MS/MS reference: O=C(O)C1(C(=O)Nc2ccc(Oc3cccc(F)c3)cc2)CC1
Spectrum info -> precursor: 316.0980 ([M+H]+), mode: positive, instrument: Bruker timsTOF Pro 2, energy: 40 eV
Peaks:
strong (>30%): 93.0581 95.0135 113.0240 169.0529 186.0556 202.0666 [C12H9FNO+] 204.0831 [C12H11FNO+] 298.0885 [C17H13FNO3+]
medium (5-30%): 130.0663 141.0583 147.0610 159.0642 172.0397 [C10H6NO2+] 184.0570 [C12H7FN+] 224.0868 [C15H11FN+] 230.0621 [C13H9FNO2+] 240.0469 [C14H7FNO2+] 252.0830 [C16H11FNO+] 280.0773 [C17H11FNO2+]
weak (<5%): 256.0403 [C14H7FNO3+]
